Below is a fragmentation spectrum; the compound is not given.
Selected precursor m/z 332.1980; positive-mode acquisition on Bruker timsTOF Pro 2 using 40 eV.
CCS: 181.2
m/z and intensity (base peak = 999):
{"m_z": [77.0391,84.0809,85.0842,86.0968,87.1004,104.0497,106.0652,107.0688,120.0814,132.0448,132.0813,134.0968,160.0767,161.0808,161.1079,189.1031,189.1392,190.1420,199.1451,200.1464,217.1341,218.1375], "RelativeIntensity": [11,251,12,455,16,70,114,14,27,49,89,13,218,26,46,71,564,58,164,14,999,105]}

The [M+H]+ assignment implies a neutral mass of 332.1980 - 1.0073 = 331.1907 Da.
Searched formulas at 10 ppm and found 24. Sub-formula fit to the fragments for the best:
C18H25N3O3 +3.4 ppm, 93%
C12H26N7O2P +6.5 ppm, 88%
C11H22FN9O2 +8.1 ppm, 88%
Note: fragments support C18H25N3O3 best. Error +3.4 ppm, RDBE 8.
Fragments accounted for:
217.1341 C13H17N2O+, loss of C5H9NO2
199.1451 C10H19N2O2+, loss of C8H7NO
189.1392 C12H17N2+, loss of C6H9NO3
160.0767 C10H10NO+, loss of C8H16N2O2
106.0652 C7H8N+, loss of C11H18N2O3
86.0968 C5H12N+, loss of C13H14N2O3
84.0809 C5H10N+, loss of C13H16N2O3
The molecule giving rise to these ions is CCN(CC(=O)N1CCOCC1)C1CCN(c2ccccc2)C1=O (C18H25N3O3).
